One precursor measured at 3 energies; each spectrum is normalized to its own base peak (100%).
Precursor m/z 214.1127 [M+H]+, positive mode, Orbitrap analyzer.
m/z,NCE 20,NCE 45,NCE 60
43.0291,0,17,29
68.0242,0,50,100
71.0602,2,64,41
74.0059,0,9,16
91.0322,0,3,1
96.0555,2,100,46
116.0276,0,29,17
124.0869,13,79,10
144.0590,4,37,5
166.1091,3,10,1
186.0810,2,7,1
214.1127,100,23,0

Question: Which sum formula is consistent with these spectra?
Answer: C8H15N5S
Question: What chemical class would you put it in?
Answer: 1,3,5-triazines
Question: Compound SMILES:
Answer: CCNc1nc(NCC)nc(SC)n1
Question: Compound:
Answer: Simetryn
